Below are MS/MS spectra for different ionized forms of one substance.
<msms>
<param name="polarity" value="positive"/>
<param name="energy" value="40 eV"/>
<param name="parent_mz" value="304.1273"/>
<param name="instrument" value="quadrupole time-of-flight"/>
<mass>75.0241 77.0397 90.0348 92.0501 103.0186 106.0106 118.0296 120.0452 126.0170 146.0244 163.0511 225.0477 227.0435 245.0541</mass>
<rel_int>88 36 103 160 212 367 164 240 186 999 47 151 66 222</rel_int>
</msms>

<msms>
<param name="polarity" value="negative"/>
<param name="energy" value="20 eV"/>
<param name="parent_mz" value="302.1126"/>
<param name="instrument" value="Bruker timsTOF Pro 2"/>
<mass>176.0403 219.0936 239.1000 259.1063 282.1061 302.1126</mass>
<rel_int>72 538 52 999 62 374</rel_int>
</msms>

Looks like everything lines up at 303.1200 from 304.1273 as [M+H]+; 303.1199 from 302.1126 as [M-H]- neutral.
FORMULA: C13H16F3N3O2
FRAGMENTS: from the [M+H]+ precursor, 245.0541 C10H8F3N2O2+; 225.0477 C10H7F2N2O2+; 146.0244 C8H4NO2+; 126.0170 C3H3F3NO+; 106.0106 C3H2F2NO+
SMILES: CCCN(CC(F)(F)F)C(=O)c1cccc(NC(N)=O)c1
NAME: 3-(carbamoylamino)-N-propyl-N-(2,2,2-trifluoroethyl)benzamide
